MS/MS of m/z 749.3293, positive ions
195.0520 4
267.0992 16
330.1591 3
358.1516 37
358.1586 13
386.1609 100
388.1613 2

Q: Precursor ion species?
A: [2M+Na]+
Q: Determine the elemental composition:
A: C20H21N5O2
Q: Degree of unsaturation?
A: 13
Q: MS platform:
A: Bruker timsTOF Pro 2
Q: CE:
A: 40 eV
Q: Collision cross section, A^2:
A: 270.3
